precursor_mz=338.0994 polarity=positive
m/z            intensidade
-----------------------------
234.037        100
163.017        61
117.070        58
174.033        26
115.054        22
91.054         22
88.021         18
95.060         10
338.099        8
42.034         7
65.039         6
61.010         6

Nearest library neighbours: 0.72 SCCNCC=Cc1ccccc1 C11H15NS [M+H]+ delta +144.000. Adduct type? [M+H]+. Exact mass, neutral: 337.0919. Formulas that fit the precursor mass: C13H13F2N7S (0.0 ppm), C15H19N3O2S2 (+0.8 ppm), C12H23ClF3NS2 (+2.6 ppm), C12H17F6NOS (-4.1 ppm); 44 CHNOPSFCl formulas within 5 ppm. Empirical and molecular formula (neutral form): C15H19N3O2S2. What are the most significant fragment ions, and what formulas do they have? 234.037 C7H12N3O2S2+, 174.033 C5H8N3O2S+, 117.070 C9H9+, 115.054 C9H7+, 91.054 C7H7+, 88.021 C3H6NS+, 61.010 C2H5S+, 42.034 C2H4N+. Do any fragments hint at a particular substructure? 91.054 = benzyl/tropylium. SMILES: Cn1cnc(S(=O)(=O)N2CCSC(c3ccccc3)CC2)c1. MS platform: Orbitrap ID-X, MSn scans merged into one pseudo-MS2. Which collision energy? stepped or merged NCE 20/30/40/60.
